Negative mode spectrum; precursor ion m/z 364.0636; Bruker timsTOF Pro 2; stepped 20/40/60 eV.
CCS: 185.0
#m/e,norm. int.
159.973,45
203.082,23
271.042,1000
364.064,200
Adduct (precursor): [M-H]-
Possible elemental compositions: C13H12FN7O3S (+0.7 ppm), C14H20ClNO6S (+2.4 ppm), C17H17Cl2N3O2 (+3.0 ppm); 131 CHNOPSFCl formulas within 10 ppm
State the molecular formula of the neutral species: C17H17Cl2N3O2
Fragment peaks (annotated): 271.042 C12H13Cl2N2O-; 159.973 C6H4Cl2N-
What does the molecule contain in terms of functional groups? amide; benzene ring; piperidine; aryl chloride
SMILES: O=C(Nc1ccc(Cl)cc1Cl)C1CCCCN1C(=O)c1cc[nH]c1
